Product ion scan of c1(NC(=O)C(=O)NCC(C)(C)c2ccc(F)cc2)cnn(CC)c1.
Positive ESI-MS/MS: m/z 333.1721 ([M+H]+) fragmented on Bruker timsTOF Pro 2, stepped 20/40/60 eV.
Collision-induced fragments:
82.0397 (rel. int. 5) "C3H4N3+"
95.0609 (rel. int. 2) "C5H7N2+"
109.0445 (rel. int. 14) "C7H6F+"
110.0351 (rel. int. 48) "C4H4N3O+"
112.0869 (rel. int. 2) "C5H10N3+"
138.0665 (rel. int. 100) "C6H8N3O+"
151.0924 (rel. int. 3) "C10H12F+"
333.1725 (rel. int. 83) "C17H22FN4O2+"
